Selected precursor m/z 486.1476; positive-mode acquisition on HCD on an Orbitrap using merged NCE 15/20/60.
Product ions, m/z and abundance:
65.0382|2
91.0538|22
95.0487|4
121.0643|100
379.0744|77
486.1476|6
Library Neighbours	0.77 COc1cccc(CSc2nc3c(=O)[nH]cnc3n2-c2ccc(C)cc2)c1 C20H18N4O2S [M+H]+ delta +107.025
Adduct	[M+H]+
Candidate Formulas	C27H23N3O4S (-1.2 ppm), C16H32Cl2F2N3O5P (-4.4 ppm), C19H24FN5O7S (+4.7 ppm); 180 CHNOPSFCl formulas within 5 ppm
Formula	C27H23N3O4S
Fragments	379.0744 C20H15N2O4S+; 121.0643 C8H9O+; 95.0487 C6H7O+; 91.0538 C7H7+
Smiles	COc1cccc(Cn2c(SCC(=O)NCc3ccccc3)nc3c(oc4ccccc43)c2=O)c1
